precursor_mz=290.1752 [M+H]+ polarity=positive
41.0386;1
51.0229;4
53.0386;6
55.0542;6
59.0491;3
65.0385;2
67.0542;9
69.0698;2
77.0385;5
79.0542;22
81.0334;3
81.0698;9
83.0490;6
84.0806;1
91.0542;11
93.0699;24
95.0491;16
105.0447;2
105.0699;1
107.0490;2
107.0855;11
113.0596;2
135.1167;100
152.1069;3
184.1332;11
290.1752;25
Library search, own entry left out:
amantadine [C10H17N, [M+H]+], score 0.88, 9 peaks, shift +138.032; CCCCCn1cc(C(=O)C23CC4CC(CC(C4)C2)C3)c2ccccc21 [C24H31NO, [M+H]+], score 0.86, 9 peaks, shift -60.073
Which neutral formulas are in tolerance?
C17H23NO3 (+0.4 ppm), C12H24ClN5O (+3.4 ppm), C11H24N5O2P (+4.0 ppm), C12H23F4NO2 (+5.0 ppm); 8 CHNOPSFCl formulas within 5 ppm
Proposed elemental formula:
C17H23NO3
Q: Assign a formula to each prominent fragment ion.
135.1167 C10H15+, 93.0699 C7H9+, 79.0542 C6H7+
Can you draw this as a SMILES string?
COCc1ccc(C(=O)NC23CC4CC(CC(C4)C2)C3)o1
MS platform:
Orbitrap ID-X, MSn scans merged into one pseudo-MS2
Energy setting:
stepped or merged NCE 20/30/40/60
